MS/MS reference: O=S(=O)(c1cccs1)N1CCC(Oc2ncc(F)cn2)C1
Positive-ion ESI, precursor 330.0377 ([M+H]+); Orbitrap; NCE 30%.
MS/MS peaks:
m_z=68.0493 height=83
m_z=115.0301 height=322
m_z=146.9569 height=1000
m_z=152.0529 height=43
m_z=155.0613 height=22
m_z=216.0151 height=578
